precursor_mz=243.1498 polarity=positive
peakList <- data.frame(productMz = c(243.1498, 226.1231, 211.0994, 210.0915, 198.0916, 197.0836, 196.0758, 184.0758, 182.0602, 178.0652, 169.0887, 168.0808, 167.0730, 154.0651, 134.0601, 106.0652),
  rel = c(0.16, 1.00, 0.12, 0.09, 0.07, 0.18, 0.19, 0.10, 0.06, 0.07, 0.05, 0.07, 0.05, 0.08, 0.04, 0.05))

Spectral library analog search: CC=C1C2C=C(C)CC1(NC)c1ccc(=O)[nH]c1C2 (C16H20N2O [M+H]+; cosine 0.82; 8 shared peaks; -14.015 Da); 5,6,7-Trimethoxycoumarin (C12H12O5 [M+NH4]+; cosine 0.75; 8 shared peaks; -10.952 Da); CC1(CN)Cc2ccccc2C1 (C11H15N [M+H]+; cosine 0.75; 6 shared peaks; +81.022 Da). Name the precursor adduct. [M+H]+. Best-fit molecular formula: C15H18N2O. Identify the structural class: Quinolines and derivatives / Quinolones and derivatives. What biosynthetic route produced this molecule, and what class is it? Alkaloids > Pseudoalkaloids. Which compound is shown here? Huperzine A. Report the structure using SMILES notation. CC=C1C2C=C(C)CC1(N)c1ccc(=O)[nH]c1C2. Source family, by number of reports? Lycopodiaceae. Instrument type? Orbitrap ID-X, MSn scans merged into one pseudo-MS2. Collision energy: NCE 20/40/45/60 merged.
